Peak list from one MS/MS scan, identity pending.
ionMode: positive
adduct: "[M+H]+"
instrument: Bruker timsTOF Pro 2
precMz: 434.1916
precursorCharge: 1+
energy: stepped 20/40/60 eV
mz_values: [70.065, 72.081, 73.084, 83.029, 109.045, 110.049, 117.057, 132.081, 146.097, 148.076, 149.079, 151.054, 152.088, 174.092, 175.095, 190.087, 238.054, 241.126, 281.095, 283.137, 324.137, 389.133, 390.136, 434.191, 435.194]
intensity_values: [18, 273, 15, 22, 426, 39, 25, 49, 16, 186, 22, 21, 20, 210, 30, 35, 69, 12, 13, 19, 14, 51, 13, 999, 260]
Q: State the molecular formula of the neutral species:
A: C22H28FN3O3S
Q: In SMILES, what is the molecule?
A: CC(=O)N1c2ccc(S(=O)(=O)N(CCN(C)C)Cc3ccccc3F)cc2CC1C
Q: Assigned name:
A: 1-acetyl-N-[2-(dimethylamino)ethyl]-N-[(2-fluorophenyl)methyl]-2-methyl-2,3-dihydro-1H-indole-5-sulfonamide
